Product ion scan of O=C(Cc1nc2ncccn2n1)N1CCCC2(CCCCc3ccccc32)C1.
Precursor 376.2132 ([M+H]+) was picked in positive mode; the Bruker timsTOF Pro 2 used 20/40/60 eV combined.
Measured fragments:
117.0705/15|129.0704/16|131.0863/14|133.0516/31|143.0863/9|157.1020/13|161.0465/22|376.2144/100
